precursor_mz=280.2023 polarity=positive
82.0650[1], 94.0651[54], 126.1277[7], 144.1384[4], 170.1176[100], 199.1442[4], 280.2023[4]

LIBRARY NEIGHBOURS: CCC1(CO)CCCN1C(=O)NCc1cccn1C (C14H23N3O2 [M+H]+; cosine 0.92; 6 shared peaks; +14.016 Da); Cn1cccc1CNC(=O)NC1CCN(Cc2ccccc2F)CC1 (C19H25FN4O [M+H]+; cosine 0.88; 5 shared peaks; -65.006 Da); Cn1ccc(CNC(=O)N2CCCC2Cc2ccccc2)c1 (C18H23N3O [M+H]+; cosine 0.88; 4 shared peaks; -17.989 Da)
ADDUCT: [M+H]+
NEUTRAL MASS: 279.1947
FORMULA: C15H25N3O2
FRAGMENTS: 199.1442 C10H19N2O2+, 170.1176 C9H16NO2+, 144.1384 C8H18NO+, 126.1277 C8H16N+, 94.0651 C6H8N+
SMILES: c1ccn(C)c1CNC(=O)N1CCC(CC)(CO)CC1
INSTRUMENT: Orbitrap ID-X
COLLISION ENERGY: 20% (normalized)
